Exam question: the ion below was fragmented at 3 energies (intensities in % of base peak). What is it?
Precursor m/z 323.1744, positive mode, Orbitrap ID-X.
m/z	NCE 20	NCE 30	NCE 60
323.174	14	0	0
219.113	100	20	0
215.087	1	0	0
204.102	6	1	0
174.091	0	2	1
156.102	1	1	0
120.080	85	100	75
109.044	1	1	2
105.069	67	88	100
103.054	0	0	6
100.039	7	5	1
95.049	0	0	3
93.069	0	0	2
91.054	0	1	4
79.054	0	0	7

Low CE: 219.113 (C12H15N2O2+) most intense. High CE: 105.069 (C8H9+) most intense.
{"adduct": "[M+H]+", "fragments": "219.113 C12H15N2O2+; 120.080 C8H10N+; 105.069 C8H9+", "formula": "C20H22N2O2", "smiles": "Cc1ccc(N2CC(C(=O)NC(C)c3ccccc3)CC2=O)cc1", "name": "1-(4-methylphenyl)-5-oxo-N-(1-phenylethyl)pyrrolidine-3-carboxamide"}
